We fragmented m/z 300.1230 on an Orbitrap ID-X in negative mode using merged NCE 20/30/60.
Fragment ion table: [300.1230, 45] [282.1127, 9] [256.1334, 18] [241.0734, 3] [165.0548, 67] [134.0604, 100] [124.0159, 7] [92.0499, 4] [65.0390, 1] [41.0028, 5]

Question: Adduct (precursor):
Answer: [M-H]-
Question: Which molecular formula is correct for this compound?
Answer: C17H19NO4
Question: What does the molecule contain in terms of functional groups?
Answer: carboxylic acid, amide, ketone, benzene ring
Question: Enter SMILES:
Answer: C1C2CCC1C(C(=O)Nc1cccc(C(C)=O)c1)C2C(=O)O
